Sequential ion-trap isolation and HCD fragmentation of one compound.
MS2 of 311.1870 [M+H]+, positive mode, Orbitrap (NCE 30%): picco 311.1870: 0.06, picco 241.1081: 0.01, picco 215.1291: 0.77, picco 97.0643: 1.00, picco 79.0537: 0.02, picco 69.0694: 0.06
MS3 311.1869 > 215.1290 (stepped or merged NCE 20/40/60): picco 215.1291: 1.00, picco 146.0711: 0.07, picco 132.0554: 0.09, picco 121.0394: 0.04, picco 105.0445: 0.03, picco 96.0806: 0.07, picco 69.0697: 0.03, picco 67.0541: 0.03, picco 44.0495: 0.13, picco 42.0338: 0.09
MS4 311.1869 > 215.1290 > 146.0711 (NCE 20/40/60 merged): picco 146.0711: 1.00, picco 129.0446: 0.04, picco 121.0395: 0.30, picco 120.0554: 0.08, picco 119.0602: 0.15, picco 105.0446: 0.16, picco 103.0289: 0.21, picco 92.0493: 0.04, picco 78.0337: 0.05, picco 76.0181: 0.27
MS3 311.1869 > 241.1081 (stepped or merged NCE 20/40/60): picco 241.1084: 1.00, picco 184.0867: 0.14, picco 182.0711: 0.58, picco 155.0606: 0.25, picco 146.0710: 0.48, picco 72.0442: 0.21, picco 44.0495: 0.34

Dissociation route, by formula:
C18H23N4O+ -(C6H8O)-> C12H15N4+ -(C4H7N)-> C8H8N3+
C18H23N4O+ -(C5H10)-> C13H13N4O+
Proposed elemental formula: C18H22N4O
Tentative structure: CC1(C)CC1C(=O)N1CC2CN(c3ccc(C#N)cn3)CC2C1
